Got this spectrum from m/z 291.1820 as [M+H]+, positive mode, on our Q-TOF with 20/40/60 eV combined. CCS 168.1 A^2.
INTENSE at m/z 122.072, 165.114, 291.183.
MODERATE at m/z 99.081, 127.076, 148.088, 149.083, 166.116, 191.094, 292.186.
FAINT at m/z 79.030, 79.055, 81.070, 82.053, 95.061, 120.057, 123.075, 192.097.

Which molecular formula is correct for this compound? C15H22N4O2
Known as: 2-[4-(2-methyloxane-3-carbonyl)piperazin-1-yl]pyrazine
2D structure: CC1OCCCC1C(=O)N1CCN(c2cnccn2)CC1
